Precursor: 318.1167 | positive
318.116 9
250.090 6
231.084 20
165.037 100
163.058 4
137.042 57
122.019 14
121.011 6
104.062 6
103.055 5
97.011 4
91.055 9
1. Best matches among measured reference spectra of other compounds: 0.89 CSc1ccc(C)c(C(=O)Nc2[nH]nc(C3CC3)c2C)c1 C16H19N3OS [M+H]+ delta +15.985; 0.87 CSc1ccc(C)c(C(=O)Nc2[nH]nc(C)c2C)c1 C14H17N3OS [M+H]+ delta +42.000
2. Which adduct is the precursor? [M+H]+
3. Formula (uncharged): C17H19NO3S
4. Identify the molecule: 2-(furan-2-yl)-4-[2-methyl-5-(methylsulfanyl)benzoyl]morpholine
5. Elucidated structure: CSc1ccc(C)c(C(=O)N2CCOC(c3ccco3)C2)c1
6. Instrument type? Bruker timsTOF Pro 2
7. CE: 20/40/60 eV combined
8. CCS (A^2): 172.6
